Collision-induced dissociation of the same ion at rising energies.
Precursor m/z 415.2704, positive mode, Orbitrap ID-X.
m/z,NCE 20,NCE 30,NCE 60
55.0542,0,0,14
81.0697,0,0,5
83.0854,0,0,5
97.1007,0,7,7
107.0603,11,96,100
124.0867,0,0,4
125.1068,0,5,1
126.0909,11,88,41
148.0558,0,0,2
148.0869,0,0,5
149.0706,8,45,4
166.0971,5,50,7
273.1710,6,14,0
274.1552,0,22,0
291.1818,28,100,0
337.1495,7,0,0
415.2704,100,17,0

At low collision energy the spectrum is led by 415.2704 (C23H35N4O3+); at high energy, 107.0603 (C6H7N2+) takes over.
ADDUCT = [M+H]+
FRAGMENTS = 291.1818 C15H23N4O2+, 274.1552 C15H20N3O2+, 273.1710 C15H21N4O+, 166.0971 C8H12N3O+, 149.0706 C8H9N2O+, 126.0909 C7H12NO+, 107.0603 C6H7N2+, 55.0542 C4H7+
FORMULA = C23H34N4O3
SMILES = CC(=O)Nc1ccc(CNC(=O)C2CCC(NC(=O)CC3CCCCC3)CC2)cn1
